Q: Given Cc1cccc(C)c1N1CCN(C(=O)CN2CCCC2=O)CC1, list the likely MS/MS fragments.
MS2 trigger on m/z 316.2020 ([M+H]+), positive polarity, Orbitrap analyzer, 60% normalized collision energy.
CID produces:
strong (>30%): 98.060 [C5H8NO+]
medium (5-30%): 69.033 [C4H5O+] 70.065 [C4H8N+] 148.112 [C10H14N+]
weak (<5%): 191.154 [C12H19N2+]
